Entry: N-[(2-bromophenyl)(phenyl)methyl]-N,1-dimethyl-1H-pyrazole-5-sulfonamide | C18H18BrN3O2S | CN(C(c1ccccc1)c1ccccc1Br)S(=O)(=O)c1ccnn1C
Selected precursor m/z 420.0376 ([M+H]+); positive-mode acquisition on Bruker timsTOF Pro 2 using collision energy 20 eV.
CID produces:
No.	Mass	RA	label
1	166.077	4
2	174.033	52	C5H8N3O2S+
3	244.996	58	C13H10Br+
4	420.038	100	C18H19BrN3O2S+
CCS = 182.6
